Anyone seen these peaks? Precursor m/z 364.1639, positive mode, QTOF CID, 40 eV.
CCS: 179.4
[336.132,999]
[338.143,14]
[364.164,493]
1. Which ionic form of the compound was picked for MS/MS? [M+Na]+
2. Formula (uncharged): C19H23N3O3
3. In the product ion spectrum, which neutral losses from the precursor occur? C2H4 (ethylene) to 336.132
4. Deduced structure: COCCC1(C(=O)Nc2cccc(Cn3cccnc3=O)c2)CCC1
5. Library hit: 1-(2-methoxyethyl)-N-{3-[(2-oxo-1,2-dihydropyrimidin-1-yl)methyl]phenyl}cyclobutane-1-carboxamide
